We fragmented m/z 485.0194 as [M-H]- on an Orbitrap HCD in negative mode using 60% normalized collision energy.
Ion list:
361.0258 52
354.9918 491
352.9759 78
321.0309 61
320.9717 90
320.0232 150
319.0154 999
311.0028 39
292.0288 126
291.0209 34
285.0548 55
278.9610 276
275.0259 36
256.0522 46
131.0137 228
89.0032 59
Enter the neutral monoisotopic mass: 486.0273. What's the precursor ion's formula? C24H15Cl2O7-. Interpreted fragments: 354.9918 C19H9Cl2O3-, 278.9610 C13H5Cl2O3-, 131.0137 C8H3O2-. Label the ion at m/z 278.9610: C13H5Cl2O3-. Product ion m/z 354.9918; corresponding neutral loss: C5H6O4. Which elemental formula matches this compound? C24H16Cl2O7. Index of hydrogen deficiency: 16. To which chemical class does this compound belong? Benzopyrans / 1-benzopyrans. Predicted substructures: carboxylic acid; ester; benzene ring; aryl chloride. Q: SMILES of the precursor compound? CC(=O)Oc1cc2c(cc1Cl)C(c1ccccc1C(=O)O)c1cc(Cl)c(OC(C)=O)cc1O2.
